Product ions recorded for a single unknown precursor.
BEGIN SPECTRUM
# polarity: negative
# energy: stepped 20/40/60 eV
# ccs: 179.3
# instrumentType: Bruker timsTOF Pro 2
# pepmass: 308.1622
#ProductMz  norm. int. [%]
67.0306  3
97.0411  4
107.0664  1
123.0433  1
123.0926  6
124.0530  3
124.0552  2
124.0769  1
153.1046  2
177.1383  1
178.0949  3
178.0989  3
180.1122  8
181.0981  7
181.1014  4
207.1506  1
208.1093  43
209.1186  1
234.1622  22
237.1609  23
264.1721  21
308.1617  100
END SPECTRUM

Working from [M-H]-: M = 308.1622 + 1.0073 = 309.1695 Da.
Filtering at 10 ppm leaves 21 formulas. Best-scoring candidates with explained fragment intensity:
C12H24FN3O5 -1.7 ppm, 59%
C15H23N3O4 +2.0 ppm, 92%
C9H24N7O3P +5.3 ppm, 93%
Result: C15H23N3O4 (+2.0 ppm, RDBE 6). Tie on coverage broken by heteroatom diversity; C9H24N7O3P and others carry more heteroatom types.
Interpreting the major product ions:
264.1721 C14H22N3O2-, loss of carbon dioxide (CO2)
234.1622 C13H20N3O-, loss of C2H2O3
208.1093 C10H14N3O2-, loss of C5H8O2
124.0530 C5H6N3O-, loss of C10H16O3
123.0926 C7H11N2-, loss of C8H11NO4
97.0411 C4H5N2O-, loss of C11H17NO3
67.0306 C3H3N2-, loss of C12H19NO4
Product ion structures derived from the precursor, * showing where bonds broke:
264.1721 *CN(C(=O)c1cnn(C(C)(C)C)c1)C1CCOCC1
123.0926 *c1cnn(C(C)(C)C)c1
97.0411 *C(=O)c1cnn(*)c1
67.0306 *c1cnn(*)c1
The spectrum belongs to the C15H23N3O4 compound CC(C)(C)n1cc(C(=O)N(CC(=O)O)C2CCOCC2)cn1.
